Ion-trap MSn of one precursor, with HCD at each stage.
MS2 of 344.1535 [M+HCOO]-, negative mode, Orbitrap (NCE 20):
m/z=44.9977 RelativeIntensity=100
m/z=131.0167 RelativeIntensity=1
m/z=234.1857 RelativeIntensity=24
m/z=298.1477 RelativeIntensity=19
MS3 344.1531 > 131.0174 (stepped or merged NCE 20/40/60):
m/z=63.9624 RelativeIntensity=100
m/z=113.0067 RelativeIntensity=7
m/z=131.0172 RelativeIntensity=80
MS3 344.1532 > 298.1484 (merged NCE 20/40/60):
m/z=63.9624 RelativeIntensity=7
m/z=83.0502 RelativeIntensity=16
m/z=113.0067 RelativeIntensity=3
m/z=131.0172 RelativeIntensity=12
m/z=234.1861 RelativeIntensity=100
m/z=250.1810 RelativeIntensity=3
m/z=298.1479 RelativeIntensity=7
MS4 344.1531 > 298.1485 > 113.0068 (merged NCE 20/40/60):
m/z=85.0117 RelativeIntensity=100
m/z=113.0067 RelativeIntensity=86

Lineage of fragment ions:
C16H26NO5S- -(C11H19NO3)-> C5H7O2S-
C16H26NO5S- -(CH2O2)-> C15H24NO3S- -(C10H19NO2)-> C5H5OS-
Based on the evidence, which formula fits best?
C15H25NO3S
Elucidated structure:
CCC(NC(=O)CC1C=CS(=O)(=O)C1)C1CCCCC1
